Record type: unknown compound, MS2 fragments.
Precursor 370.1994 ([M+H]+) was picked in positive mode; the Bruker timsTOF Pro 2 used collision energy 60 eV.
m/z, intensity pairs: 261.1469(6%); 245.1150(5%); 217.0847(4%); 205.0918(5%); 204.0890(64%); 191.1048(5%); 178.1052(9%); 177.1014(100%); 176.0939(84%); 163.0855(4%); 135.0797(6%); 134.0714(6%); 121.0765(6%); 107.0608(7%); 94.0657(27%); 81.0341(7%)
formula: C18H23N7O2
groups: amide, tertiary amine, aniline nitrogen, piperazine, furan, pyrimidine
smiles: Cc1nc2nc(N)nn2c(C)c1CC(=O)N1CCN(Cc2ccco2)CC1
